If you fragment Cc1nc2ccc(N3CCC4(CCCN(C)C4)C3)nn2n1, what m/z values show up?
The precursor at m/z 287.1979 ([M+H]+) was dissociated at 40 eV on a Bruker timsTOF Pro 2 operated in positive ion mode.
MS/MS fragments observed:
up to 5%:
150.078 [C6H8N5+] 228.125 [C12H14N5+] 256.156 [C14H18N5+] 96.081 [C6H10N+] 188.094 [C9H10N5+] 79.055 [C6H7+] 93.070 [C7H9+] 121.052 [C5H5N4+] 214.110 [C11H12N5+] 91.054 [C7H7+]
5 to 30%:
287.199 [C15H23N6+] 176.094 [C8H10N5+] 138.128 [C9H16N+] 124.113 [C8H14N+] 135.067 [C6H7N4+] 95.086 [C7H11+] 110.097 [C7H12N+] 126.128 [C8H16N+]
over 30%:
162.078 [C7H8N5+]
